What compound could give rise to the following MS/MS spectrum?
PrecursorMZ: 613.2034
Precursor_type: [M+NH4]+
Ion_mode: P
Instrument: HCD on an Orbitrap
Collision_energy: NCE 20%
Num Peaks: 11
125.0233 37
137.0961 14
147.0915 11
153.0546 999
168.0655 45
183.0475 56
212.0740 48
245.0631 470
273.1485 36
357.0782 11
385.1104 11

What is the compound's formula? C31H33NO7S2. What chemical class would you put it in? Biphenyls and derivatives. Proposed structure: CCOC(=O)c1ccc(CN(Cc2ccc(-c3cccc(S(C)(=O)=O)c3)cc2)S(=O)(=O)c2c(C)cc(C)cc2C)o1.
